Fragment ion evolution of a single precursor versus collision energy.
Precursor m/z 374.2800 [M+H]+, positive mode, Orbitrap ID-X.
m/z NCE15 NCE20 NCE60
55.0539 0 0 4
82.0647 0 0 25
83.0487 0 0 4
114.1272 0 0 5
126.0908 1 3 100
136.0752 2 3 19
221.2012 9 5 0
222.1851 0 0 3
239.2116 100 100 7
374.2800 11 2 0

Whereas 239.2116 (C14H27N2O+) is the most intense fragment under gentle conditions, 126.0908 (C7H12NO+) prevails under harsh ones.
Question: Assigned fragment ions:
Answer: 239.2116 C14H27N2O+, 136.0752 C8H10NO+, 126.0908 C7H12NO+, 82.0647 C5H8N+
Question: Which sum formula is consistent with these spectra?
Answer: C22H35N3O2
Question: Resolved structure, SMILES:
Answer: Cc1[nH]c(C(=O)N2CCC(CC(=O)NC3CCCCCC3)CC2)c(C)c1C
Question: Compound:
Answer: N-cycloheptyl-2-[1-(3,4,5-trimethyl-1H-pyrrole-2-carbonyl)piperidin-4-yl]acetamide
